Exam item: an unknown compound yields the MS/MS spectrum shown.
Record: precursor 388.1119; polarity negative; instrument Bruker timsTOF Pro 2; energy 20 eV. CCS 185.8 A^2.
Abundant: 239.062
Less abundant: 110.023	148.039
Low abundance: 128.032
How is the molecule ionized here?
[M-H]-
Give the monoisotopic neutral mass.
389.1187
Calculated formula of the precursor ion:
C19H16F2N3O4-
Can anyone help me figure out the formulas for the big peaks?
148.039 C8H6NO2-; 110.023 C5H4NO2-
Fragment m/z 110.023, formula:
C5H4NO2-
Determine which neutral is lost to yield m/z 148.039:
C11H10F2N2O2
Assigned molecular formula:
C19H17F2N3O4
Rings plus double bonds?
12
Which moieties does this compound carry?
amide, lactam, benzene ring, aryl fluoride
Give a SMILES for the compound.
O=C(CCN1C(=O)COc2ccccc21)NCC(=O)Nc1ccc(F)c(F)c1
Name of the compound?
N-{[(3,4-difluorophenyl)carbamoyl]methyl}-3-(3-oxo-3,4-dihydro-2H-1,4-benzoxazin-4-yl)propanamide
